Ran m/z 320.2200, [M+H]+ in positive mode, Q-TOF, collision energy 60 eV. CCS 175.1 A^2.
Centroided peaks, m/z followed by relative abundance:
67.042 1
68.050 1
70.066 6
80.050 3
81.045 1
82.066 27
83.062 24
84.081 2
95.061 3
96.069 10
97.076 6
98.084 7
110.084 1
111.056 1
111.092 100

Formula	C15H25N7O
Smiles	N1(C)CCN(Cc2ncnn2CC(C)C)CC1c1nc(C)no1
